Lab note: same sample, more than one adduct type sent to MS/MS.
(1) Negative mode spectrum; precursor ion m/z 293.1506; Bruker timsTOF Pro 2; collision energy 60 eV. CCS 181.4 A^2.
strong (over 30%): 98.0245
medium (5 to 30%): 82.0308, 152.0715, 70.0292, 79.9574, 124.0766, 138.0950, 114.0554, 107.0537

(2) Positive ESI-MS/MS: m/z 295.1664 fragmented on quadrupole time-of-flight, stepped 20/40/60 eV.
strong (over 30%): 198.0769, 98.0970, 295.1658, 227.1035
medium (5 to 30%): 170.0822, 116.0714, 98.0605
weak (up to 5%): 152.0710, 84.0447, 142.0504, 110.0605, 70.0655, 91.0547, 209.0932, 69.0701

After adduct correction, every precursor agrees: 294.1579 from 293.1506 as [M-H]-; 294.1591 from 295.1664 as [M+H]+.
Which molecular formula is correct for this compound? C15H22N2O4
For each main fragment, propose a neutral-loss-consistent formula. from the [M-H]- precursor, 152.0715 C8H10NO2-, 124.0766 C7H10NO-, 98.0245 C4H4NO2-, 82.0308 C4H4NO-, 70.0292 C3H4NO-
Annotated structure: O=C1CC(C(=O)N2CCC(C(=O)O)C2)CN1C1CCCC1
